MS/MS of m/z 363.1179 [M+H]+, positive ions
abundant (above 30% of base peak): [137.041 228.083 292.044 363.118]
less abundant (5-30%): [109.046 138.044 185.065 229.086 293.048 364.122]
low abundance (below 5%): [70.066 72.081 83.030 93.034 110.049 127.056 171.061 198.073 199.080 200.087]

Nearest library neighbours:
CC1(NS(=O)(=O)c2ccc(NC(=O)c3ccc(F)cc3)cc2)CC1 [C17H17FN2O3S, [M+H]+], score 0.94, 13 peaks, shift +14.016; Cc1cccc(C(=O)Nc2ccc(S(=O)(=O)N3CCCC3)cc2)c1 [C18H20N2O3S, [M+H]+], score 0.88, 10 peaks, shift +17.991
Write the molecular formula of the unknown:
C18H19FN2O3S
Top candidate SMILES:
Cc1cc(C(=O)Nc2ccc(S(=O)(=O)N3CCCC3)cc2)ccc1F
Instrument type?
Bruker timsTOF Pro 2
Which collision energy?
20/40/60 eV combined
CCS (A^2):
192.0
